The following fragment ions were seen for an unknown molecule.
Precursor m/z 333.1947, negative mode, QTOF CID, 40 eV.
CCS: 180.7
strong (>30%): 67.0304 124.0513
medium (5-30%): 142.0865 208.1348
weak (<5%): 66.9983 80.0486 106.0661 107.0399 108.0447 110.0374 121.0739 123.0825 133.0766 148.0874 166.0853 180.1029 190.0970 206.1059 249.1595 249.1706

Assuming [M-H]-, subtracting the adduct gives 333.1947 + 1.0073 = 334.2020 Da for the neutral.
Candidates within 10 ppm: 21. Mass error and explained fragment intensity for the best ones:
C17H26N4O3 +4.4 ppm, 99%
C11H27N8O2P +7.5 ppm, 99%
C10H23FN10O2 +9.1 ppm, 100%
Parsimony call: C17H26N4O3 (+4.4 ppm, RDBE 7) beats C10H23FN10O2, which covers the fragments equally but needs more heteroatom kinds.
Can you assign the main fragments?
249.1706 C13H21N4O-, loss of C4H4O2
208.1348 C12H18NO2-, loss of C5H7N3O
142.0865 C7H12NO2-, loss of C10H13N3O
124.0513 C5H6N3O-, loss of C12H19NO2
106.0661 C7H8N-, loss of C10H17N3O3
67.0304 C3H3N2-, loss of C14H22N2O3
Pieces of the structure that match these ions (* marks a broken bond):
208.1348 *C1CCCN(C(=O)C2(COC)CCC2)C1
142.0865 *N(*)C(=O)C1(COC)CCC1
124.0513 *n1ccc(C(=O)NC)n1
67.0304 *c1ccn(*)n1
Our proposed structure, C1CCC(n2ccc(C(=O)NC)n2)CN1C(=O)C1(COC)CCC1, matches the formula C17H26N4O3.
